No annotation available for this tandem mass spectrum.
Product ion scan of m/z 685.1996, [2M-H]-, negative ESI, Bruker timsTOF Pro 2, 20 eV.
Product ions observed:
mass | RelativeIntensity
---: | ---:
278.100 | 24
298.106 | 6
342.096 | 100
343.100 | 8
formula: C16H16F3NO4
smiles: C1CN(C(=O)C2CCOc3ccccc32)CC1(C(=O)O)C(F)(F)F
